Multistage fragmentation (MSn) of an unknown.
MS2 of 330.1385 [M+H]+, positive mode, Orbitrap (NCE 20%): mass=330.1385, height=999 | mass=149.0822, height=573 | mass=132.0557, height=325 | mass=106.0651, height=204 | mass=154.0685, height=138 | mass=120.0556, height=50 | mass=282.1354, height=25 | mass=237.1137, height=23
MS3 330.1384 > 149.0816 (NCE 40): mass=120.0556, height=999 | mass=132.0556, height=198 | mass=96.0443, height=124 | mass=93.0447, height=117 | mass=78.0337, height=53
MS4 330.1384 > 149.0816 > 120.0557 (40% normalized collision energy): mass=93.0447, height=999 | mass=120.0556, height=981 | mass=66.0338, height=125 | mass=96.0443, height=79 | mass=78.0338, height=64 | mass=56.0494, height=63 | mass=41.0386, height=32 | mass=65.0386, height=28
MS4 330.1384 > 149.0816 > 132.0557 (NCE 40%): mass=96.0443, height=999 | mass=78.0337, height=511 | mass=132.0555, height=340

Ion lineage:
C16H20N5OS+ -(C9H11NOS)-> C7H9N4+ -(CH3N)-> C6H6N3+
C16H20N5OS+ -(C9H11NOS)-> C7H9N4+ -(H3N)-> C7H6N3+
formula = C16H19N5OS
smiles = CSCCC(C(=O)NCc1nnc2ccccn12)n1cccc1
name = 4-(methylsulfanyl)-2-(1H-pyrrol-1-yl)-N-([1,2,4]triazolo[4,3-a]pyridin-3-ylmethyl)butanamide
